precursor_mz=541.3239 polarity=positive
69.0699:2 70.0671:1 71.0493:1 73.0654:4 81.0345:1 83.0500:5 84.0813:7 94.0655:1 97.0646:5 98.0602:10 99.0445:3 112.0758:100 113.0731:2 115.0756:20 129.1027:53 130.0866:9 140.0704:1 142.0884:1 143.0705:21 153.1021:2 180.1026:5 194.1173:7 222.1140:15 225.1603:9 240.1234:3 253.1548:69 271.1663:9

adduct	[2M+H]+
neutral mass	270.1580
formula	C13H22N2O4
diagnostic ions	84.0813 = tetrahydropyridinium (piperidine type)
smiles	CN1CC(NC(=O)CC(C)(C)CC(=O)O)CCC1=O
instrument	Bruker timsTOF Pro 2
collision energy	60 eV
ccs	226.2
